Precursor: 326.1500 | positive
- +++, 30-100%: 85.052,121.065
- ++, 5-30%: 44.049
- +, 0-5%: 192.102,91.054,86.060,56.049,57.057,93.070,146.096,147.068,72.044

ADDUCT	[M+H]+
CANDIDATE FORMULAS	C18H19N3O3 (+0.3 ppm), C16H21F2N3S (+0.9 ppm), C11H19N9OS (-1.9 ppm), C13H28ClN3S2 (+4.3 ppm), C16H24NO4P (-4.8 ppm); 20 CHNOPSFCl formulas within 5 ppm
FORMULA	C18H19N3O3
FRAGMENTS	192.102 C11H14NO2+, 121.065 C8H9O+, 91.054 C7H7+, 85.052 C4H7NO+, 44.049 C2H6N+
SMILES	Cc1ccccc1OCC(=O)NCCn1cc(-c2ccco2)cn1
INSTRUMENT	Orbitrap ID-X
COLLISION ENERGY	NCE 60
